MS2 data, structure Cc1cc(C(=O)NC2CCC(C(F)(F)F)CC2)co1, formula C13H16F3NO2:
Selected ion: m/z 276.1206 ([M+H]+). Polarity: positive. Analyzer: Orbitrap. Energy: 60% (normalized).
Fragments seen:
83.049  100 <C5H7O+> / 55.054  35 <C4H7+> / 109.028  21 <C6H5O2+> / 111.060  20 <C7H8F+> / 109.045  14 <C7H6F+> / 44.013  13 <CH2NO+> / 140.053  11 / 91.054  7
